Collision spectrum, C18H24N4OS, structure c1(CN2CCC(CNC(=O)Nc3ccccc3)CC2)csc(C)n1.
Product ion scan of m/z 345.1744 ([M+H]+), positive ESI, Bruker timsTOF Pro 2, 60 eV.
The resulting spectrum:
Large, above 30% of base peak:
70.996, 112.022 [C5H6NS+]
Medium, 5-30%:
96.082 [C6H10N+]
Small, below 5%:
94.066 [C6H8N+], 98.097 [C6H12N+], 110.097 [C7H12N+], 153.103 [C8H13N2O+]
Ion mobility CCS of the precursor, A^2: 185.2
